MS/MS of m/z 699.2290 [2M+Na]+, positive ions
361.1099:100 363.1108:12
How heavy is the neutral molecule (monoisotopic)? 338.1201
Write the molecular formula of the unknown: C18H18N4OS
Instrument: Bruker timsTOF Pro 2
CE: 40 eV
Collision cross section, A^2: 265.4
